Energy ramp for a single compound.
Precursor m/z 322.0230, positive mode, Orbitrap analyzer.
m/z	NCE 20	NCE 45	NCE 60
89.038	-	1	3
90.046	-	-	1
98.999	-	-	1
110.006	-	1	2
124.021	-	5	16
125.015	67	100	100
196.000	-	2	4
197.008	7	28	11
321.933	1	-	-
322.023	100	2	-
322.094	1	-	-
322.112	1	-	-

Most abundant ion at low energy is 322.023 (C14H13ClN3S2+); at high energy it is 125.015 (C7H6Cl+).
Give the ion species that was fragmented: [M+H]+
Q: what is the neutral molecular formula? C14H12ClN3S2
Deduced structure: Cn1c(SCc2ccccc2Cl)nnc1-c1cccs1
